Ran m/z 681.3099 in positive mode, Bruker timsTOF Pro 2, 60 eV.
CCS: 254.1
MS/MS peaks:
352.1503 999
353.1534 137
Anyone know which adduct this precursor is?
[2M+Na]+
Formula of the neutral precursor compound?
C15H19N7O2
What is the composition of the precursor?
C30H38N14NaO4+
